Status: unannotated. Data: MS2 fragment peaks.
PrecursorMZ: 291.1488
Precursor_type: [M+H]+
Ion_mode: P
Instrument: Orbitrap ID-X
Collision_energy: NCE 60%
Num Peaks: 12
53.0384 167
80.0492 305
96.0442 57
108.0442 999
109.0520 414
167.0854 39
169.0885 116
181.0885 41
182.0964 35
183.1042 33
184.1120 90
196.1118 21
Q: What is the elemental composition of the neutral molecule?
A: C19H18N2O
Q: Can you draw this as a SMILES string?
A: Cc1ccc(-c2ccccc2)cc1NCc1ccc(=O)[nH]c1
